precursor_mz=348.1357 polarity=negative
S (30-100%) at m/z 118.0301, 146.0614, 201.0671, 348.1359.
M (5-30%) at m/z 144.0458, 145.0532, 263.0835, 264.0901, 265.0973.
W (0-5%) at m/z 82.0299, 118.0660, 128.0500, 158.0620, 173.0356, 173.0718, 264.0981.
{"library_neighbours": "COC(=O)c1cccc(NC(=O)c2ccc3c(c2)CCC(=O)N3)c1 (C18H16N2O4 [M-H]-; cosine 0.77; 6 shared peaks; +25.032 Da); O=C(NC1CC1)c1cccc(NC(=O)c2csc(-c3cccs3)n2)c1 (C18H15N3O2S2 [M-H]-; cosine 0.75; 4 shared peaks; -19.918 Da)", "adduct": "[M-H]-", "candidate_formulas": "C20H19N3O3 (+1.0 ppm), C13H19N9OS (-1.0 ppm), C18H24NO4P (-3.8 ppm), C10H17F6N7 (-5.7 ppm), C17H23N3O3S (-8.7 ppm); 65 CHNOPSFCl formulas within 10 ppm", "formula": "C20H19N3O3", "precursor_ion": "C20H18N3O3-", "fragments": "264.0901 C16H12N2O2-, 263.0835 C16H11N2O2-, 201.0671 C11H9N2O2-, 146.0614 C9H8NO-, 118.0301 C7H4NO-", "smiles": "C(=O)(NC1CC1)c1cccc(NC(=O)c2ccc3c(c2)CCC(=O)N3)c1", "name": "N-[3-(cyclopropylcarbamoyl)phenyl]-2-oxo-1,2,3,4-tetrahydroquinoline-6-carboxamide", "instrument": "Bruker timsTOF Pro 2", "collision_energy": "40 eV", "ccs": "196.5"}
